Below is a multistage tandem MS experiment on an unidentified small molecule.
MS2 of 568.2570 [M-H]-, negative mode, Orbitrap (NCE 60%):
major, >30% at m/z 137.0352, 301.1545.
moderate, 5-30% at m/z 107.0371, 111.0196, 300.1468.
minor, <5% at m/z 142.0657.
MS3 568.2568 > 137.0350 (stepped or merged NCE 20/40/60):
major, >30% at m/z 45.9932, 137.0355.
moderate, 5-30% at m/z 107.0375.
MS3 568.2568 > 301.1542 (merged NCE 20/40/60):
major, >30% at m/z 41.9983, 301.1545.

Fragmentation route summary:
C32H34N5O5- -(C26H29N3O3)-> C6H5N2O2-
C32H34N5O5- -(C15H13N3O2)-> C17H21N2O3-
1. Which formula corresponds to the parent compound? C32H35N5O5
2. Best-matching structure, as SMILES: COc1ccc(C2(CNC(=O)C(Cc3c[nH]c4ccccc34)NC(=O)Nc3ccc([N+](=O)[O-])cc3)CCCCC2)cc1
3. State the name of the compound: ML-18
